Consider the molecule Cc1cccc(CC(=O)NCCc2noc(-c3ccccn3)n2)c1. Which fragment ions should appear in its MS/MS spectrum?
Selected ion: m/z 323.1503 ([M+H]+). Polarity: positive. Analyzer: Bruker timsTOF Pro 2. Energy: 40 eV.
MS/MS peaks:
105.0702 (100)(C8H9+) 78.0340 (81)(C5H4N+) 106.0289 (58) 191.0930 (50)(C9H11N4O+) 173.0825 (47)(C9H9N4+) 174.0667 (44)(C9H8N3O+) 162.0665 (37)(C8H8N3O+) 105.0449 (13) 150.0665 (11) 138.0665 (10)(C6H8N3O+) 120.0559 (8)(C6H6N3+) 69.0449 (7)(C3H5N2+)
CCS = 168.8
